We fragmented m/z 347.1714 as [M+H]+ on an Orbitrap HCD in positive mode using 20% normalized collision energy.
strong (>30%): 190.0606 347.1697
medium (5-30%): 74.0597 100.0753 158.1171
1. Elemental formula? C17H22N4O4
2. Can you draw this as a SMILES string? Cn1nc(-c2ccco2)cc1NC(=O)N1CCOC2(CCCOC2)C1
